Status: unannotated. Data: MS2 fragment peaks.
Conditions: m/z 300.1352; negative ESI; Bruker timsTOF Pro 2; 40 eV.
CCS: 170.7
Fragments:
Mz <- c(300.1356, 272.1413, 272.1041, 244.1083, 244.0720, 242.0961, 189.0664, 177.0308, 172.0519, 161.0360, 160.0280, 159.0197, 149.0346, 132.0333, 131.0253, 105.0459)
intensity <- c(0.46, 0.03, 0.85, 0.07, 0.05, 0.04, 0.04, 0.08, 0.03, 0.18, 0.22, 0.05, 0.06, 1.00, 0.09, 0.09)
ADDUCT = [M-H]-
FORMULA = C16H19N3O3
SMILES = O=C(c1cc(-c2ccoc2)n[nH]1)N1CCOCC1C1CCC1
NAME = 3-cyclobutyl-4-[3-(furan-3-yl)-1H-pyrazole-5-carbonyl]morpholine
